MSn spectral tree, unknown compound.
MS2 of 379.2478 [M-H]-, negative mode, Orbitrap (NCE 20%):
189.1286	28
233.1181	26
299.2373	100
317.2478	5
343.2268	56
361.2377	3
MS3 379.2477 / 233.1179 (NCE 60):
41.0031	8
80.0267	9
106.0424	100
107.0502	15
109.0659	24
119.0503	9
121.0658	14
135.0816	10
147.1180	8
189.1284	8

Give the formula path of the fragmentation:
C22H35O5-, minus C8H18O2 gives C14H17O3-
1. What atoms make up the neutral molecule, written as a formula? C22H36O5
2. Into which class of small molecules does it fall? Fatty acids and conjugates
3. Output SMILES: CCCCC(C)CC(O)C=CC1C(O)CC(=O)C1CCCCC=CC(=O)O
4. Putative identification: Limaprost
